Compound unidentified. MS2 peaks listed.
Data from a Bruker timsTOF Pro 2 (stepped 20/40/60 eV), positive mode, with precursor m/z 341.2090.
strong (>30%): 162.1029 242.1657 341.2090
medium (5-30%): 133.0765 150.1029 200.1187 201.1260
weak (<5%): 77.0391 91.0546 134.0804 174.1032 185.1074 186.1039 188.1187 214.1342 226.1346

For [M+H]+ the neutral molecule weighs 341.2090 - 1.0073 = 340.2017.
Got 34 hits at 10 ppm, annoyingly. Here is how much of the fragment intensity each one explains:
C20H27F3O +1.0 ppm, 93%
C18H24N6O +1.7 ppm, 98%
C22H28O3 -6.2 ppm, 95%
C18H29FN2OS +9.6 ppm, 96%
Parsimony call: C18H24N6O (+1.7 ppm, RDBE 10) beats C18H29FN2OS, which covers the fragments equally but needs more heteroatom kinds.
Here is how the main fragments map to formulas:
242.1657 C15H20N3+, loss of C3H5N3O
214.1342 C13H16N3+, loss of C5H9N3O
200.1187 C12H14N3+, loss of C6H11N3O
174.1032 C10H12N3+, loss of C8H13N3O
162.1029 C9H12N3+, loss of C9H13N3O
150.1029 C8H12N3+, loss of C10H13N3O
133.0765 C8H9N2+, loss of C10H16N4O
Give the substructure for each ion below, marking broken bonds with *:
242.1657 *C1C(C2CC2)CCN1c1ncc2c(n1)CCCC2
200.1187 *C1CCN(c2ncc3c(n2)CCCC3)C1*
174.1032 *CCN(*)c1ncc2c(n1)CCCC2
162.1029 *CN(*)c1ncc2c(n1)CCCC2
In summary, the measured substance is Cn1c(C2C(C3CC3)CCN2c2ncc3c(n2)CCCC3)n[nH]c1=O, of composition C18H24N6O.
